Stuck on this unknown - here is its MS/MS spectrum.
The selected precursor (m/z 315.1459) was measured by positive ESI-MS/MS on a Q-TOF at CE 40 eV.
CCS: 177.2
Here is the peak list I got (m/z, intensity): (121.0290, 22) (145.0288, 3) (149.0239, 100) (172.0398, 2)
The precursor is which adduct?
[M+H]+
Parent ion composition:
C16H19N4O3+
So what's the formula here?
C16H18N4O3
Degrees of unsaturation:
10
Predicted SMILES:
O=C(O)c1ccc(C(=O)N2CCCC(Cn3ccnn3)C2)cc1
